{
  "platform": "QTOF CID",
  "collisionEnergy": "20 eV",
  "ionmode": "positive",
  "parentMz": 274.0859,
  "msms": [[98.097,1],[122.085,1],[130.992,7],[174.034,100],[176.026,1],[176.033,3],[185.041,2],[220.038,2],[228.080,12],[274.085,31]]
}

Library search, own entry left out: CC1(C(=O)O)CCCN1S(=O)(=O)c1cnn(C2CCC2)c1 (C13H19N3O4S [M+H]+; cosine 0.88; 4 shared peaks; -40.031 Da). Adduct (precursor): [M+H]+. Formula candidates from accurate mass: C10H15N3O4S (+1.1 ppm), C6H14F2N5O3P (-5.9 ppm), C12H16ClNO4 (+6.7 ppm), C8H12FN7OS (-8.0 ppm), C7H17Cl2N5O2 (+9.9 ppm); 37 CHNOPSFCl formulas within 10 ppm. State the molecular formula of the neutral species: C10H15N3O4S. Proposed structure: N(C(C)C(=O)O)S(=O)(=O)c1cnn(CC2CC2)c1.
